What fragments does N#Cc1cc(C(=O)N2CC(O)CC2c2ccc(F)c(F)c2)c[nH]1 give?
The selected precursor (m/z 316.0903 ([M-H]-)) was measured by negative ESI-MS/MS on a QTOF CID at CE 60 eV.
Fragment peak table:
big peaks (above 30% of base peak)	90.022 [C5H2N2-], 91.029 [C5H3N2-]
mid-size peaks (5-30%)	113.020 [C6H3F2-], 116.025 [C6H2N3-], 118.017 [C6H2N2O-], 119.025 [C6H3N2O-], 130.041 [C7H4N3-]
small peaks (below 5%)	89.013 [C5HN2-], 103.030 [C6H3N2-], 115.031 [C7H3N2-], 129.033 [C9H5O-], 146.036 [C7H4N3O-], 158.036 [C8H4N3O-], 178.046 [C10H6F2N-]
CCS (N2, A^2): 183.2
